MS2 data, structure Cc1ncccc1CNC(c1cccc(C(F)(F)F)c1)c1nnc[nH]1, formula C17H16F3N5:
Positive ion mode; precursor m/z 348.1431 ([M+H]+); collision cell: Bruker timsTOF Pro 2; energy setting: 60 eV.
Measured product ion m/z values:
106.066 -- 100, 77.040 -- 13, 78.035 -- 10, 93.058 -- 10, 79.055 -- 9, 108.082 -- 7, 199.048 -- 7, 151.036 -- 7, 206.053 -- 5, 226.060 -- 4, 157.064 -- 2
